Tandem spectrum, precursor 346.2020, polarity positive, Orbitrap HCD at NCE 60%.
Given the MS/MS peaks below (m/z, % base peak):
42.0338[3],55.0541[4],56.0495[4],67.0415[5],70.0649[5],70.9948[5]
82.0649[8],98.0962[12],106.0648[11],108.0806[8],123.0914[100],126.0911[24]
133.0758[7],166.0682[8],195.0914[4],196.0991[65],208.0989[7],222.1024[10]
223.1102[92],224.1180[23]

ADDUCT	[M+H]+
NEUTRAL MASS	345.1953
PRECURSOR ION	C21H24N5+
FRAGMENTS	224.1180 C14H14N3+, 223.1102 C14H13N3+, 196.0991 C13H12N2+, 123.0914 C7H11N2+, 106.0648 C7H8N+
FORMULA	C21H23N5
RDBE	13
GROUPS	aniline nitrogen, benzene ring, pyridine, imidazole, pyrazole
SMILES	c1(-c2ccc(NC(C)c3cc(C)n(C)n3)cc2)cn2cccc(C)c2n1
